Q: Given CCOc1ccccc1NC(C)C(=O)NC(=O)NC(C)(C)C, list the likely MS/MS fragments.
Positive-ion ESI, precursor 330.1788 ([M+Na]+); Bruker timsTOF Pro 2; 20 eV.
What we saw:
186.0895|19 <C10H13NNaO+>,231.1119|12 <C13H15N2O2+>,257.0901|100 <C12H14N2NaO3+>,330.1800|32 <C16H25N3NaO3+>
Ion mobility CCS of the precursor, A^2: 188.2
